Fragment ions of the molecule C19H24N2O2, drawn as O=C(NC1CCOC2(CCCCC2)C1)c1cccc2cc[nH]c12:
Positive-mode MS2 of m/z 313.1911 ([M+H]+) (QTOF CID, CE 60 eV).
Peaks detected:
67.0543	3
77.0387	6
79.0546	6
81.0705	3
89.0388	10
91.0544	4
93.0699	4
116.0499	100
144.0448	39
